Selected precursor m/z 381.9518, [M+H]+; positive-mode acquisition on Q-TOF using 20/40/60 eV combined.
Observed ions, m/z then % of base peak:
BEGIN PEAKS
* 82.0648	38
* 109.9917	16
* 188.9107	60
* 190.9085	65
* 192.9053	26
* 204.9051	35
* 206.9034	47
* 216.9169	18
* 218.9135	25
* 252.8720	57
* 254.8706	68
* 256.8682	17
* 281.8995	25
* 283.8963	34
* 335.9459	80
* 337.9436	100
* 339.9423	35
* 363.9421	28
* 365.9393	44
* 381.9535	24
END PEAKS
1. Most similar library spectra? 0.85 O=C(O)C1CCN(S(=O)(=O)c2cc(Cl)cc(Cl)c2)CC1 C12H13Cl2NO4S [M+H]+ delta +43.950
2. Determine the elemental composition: C12H13BrClNO4S
3. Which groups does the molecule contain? carboxylic acid; sulfonamide; benzene ring; piperidine; aryl chloride; aryl bromide
4. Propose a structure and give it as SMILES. O=C(O)C1CCN(S(=O)(=O)c2ccc(Br)cc2Cl)CC1
